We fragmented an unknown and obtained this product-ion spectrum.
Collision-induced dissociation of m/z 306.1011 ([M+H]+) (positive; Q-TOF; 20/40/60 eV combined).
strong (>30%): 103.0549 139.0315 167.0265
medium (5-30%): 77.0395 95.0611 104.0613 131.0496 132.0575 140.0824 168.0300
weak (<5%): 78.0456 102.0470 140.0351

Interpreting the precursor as [M+H]+ gives M = 306.1011 - 1.0073, i.e. 305.0938 Da.
Formula: C15H16ClN3O2, +2.4 ppm, RDBE 9 (one of 49 candidates at 10 ppm).
Working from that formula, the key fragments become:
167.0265 C9H8ClO+, loss of C6H9N3O
140.0824 C6H10N3O+, loss of C9H7ClO
139.0315 C8H8Cl+, loss of C7H9N3O2
131.0496 C9H7O+, loss of C6H10ClN3O
103.0549 C8H7+, loss of C7H10ClN3O2
95.0611 C5H7N2+, loss of C10H10ClNO2
77.0395 C6H5+, loss of C9H12ClN3O2; phenyl
Interpreted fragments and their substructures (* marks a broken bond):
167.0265 *C1CCOc2c(Cl)cccc21
140.0824 *NC(=O)Cn1cc(C)cn1
131.0496 *c1cccc2c1OCCC2*
95.0611 *Cn1cc(C)cn1
Answer: C15H16ClN3O2, n1cc(C)cn1CC(=O)NC1CCOc2c(Cl)cccc21
